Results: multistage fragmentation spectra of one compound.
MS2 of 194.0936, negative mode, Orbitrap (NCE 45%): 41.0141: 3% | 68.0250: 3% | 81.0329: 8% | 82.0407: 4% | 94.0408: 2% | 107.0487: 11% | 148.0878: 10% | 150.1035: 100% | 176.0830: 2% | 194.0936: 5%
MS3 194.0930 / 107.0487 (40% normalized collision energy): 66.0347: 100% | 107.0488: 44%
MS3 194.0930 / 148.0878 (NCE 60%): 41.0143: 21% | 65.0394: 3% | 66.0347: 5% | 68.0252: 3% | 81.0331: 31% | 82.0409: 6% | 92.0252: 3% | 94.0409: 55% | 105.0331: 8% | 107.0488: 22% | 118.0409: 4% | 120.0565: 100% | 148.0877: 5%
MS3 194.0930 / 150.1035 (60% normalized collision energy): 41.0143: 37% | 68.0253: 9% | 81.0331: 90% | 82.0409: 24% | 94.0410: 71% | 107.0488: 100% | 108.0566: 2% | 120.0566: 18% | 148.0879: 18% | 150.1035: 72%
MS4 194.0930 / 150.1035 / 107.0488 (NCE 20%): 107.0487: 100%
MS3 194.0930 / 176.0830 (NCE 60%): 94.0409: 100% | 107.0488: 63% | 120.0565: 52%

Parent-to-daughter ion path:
C9H12N3O2-, minus C4H7O2 gives C5H5N3-
C9H12N3O2-, minus CH2O2 gives C8H10N3-
C9H12N3O2-, minus CO2 gives C8H12N3-, minus C3H7 gives C5H5N3-
C9H12N3O2-, minus H2O gives C9H10N3O-
What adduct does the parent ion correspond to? [M-H]-
Q: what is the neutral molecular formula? C9H13N3O2
Deduced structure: O=C(O)C1CCC(c2ncn[nH]2)CC1
